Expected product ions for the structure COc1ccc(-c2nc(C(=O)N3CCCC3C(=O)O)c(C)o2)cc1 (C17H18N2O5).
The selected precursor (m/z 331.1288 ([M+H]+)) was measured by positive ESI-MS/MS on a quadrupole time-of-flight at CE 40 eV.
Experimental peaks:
(146.0605,100)(C9H8NO+) (216.0662,59)(C12H10NO3+) (188.0712,57)(C11H10NO2+) (174.0556,15)(C10H8NO2+) (119.0494,5) (70.0655,3)(C4H8N+) (160.0760,2)(C10H10NO+)
